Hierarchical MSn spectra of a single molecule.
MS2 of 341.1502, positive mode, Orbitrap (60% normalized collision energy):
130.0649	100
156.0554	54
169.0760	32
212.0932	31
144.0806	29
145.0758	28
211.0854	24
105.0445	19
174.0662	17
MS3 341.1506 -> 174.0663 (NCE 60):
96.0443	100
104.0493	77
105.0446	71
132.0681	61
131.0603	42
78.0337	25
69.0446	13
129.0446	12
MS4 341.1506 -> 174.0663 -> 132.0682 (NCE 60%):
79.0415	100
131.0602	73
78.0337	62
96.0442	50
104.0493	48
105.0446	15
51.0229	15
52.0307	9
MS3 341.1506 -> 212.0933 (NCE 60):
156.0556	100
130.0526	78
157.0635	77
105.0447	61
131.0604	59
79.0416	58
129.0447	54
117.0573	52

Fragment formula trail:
C20H17N6+ -(C9H7N)-> C11H10N5+
Identify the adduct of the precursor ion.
[M+H]+
Formula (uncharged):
C20H16N6
Structure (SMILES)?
c1(-c2ccccn2)ccnc2nc(CCc3c[nH]c4ccccc34)nn12
